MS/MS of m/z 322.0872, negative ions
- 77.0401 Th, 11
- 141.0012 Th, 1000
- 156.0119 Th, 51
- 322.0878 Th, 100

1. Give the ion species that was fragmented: [M-H]-
2. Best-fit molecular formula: C14H17N3O4S
3. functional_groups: carboxylic acid, sulfonamide, benzene ring, pyrazole
4. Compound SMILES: N(C(C(=O)O)c1c(C)nn(C)c1C)S(=O)(=O)c1ccccc1
5. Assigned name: 2-benzenesulfonamido-2-(1,3,5-trimethyl-1H-pyrazol-4-yl)acetic acid
6. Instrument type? Bruker timsTOF Pro 2
7. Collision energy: 20 eV
8. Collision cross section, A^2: 171.0
